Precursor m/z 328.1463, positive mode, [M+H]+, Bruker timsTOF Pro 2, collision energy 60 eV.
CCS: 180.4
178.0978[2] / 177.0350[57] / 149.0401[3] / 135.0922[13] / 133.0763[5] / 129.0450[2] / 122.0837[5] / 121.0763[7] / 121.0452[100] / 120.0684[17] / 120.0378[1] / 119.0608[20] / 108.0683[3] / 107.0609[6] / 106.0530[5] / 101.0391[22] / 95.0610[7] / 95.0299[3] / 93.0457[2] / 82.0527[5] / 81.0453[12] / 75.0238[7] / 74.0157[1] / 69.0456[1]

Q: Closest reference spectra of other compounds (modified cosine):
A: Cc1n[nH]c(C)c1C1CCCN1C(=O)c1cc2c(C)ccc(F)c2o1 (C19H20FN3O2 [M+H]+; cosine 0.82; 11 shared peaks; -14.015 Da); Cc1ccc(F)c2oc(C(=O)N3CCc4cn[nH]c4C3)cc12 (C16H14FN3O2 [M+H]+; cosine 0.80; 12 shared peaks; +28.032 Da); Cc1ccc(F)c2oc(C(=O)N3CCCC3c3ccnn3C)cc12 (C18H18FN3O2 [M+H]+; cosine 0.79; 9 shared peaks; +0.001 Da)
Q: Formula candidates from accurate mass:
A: C20H22ClNO (+0.1 ppm), C12H26ClN3O3S (+2.1 ppm), C18H18FN3O2 (+2.2 ppm), C15H22FN3O2S (-8.1 ppm); 41 CHNOPSFCl formulas within 10 ppm
Q: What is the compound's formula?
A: C18H18FN3O2
Q: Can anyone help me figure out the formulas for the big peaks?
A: 177.0350 C10H6FO2+; 121.0452 C8H6F+; 120.0684 C7H8N2+; 119.0608 C7H7N2+; 101.0391 C8H5+
Q: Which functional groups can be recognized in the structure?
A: amide; benzene ring; piperidine; furan; imidazole; aryl fluoride
Q: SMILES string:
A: Cc1ccc(F)c2oc(C(=O)N3CCCC(c4ncc[nH]4)C3)cc12
